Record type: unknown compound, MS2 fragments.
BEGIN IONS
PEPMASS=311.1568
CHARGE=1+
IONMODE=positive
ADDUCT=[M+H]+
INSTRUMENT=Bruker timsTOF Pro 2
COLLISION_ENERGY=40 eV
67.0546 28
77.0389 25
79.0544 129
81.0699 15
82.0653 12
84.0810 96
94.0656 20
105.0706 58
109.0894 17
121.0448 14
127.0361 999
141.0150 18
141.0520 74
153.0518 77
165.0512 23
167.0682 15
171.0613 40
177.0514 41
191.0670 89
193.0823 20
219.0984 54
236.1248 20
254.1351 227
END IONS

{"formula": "C16H20F2N2O2", "smiles": "CNC(=O)N1C2CCC1CC(O)(Cc1ccc(F)cc1F)C2"}
